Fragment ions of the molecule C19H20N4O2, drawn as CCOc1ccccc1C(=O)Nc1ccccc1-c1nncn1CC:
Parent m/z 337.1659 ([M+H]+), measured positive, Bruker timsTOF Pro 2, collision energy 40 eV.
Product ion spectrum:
[149.0607 (int. 35) "C9H9O2+"; 131.0498 (int. 30) "C9H7O+"; 121.0653 (int. 100) "C8H9O+"; 121.0289 (int. 96) "C7H5O2+"; 103.0547 (int. 10) "C8H7+"; 93.0705 (int. 11) "C7H9+"; 93.0338 (int. 9) "C6H5O+"; 91.0548 (int. 6) "C7H7+"; 77.0390 (int. 4) "C6H5+"]
Collision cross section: 179.3
